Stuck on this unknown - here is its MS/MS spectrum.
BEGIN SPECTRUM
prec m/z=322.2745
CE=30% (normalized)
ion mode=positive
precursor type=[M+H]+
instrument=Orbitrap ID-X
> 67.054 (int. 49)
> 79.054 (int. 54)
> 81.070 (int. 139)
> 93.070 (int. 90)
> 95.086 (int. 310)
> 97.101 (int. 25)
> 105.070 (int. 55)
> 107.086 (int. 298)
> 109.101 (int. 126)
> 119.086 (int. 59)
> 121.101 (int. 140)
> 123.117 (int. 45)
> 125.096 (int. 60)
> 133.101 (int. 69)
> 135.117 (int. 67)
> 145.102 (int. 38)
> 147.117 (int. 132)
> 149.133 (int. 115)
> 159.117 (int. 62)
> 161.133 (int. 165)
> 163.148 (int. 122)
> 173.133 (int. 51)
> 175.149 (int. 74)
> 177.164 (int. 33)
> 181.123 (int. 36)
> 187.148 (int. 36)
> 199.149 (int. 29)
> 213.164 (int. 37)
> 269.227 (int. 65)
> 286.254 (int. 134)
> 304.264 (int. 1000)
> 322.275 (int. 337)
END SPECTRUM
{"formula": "C20H35NO2", "smiles": "C=C1CCC2C(CN)C(C3(C)CCC(O)CC3CO)CCC12C", "name": "rosiptor"}
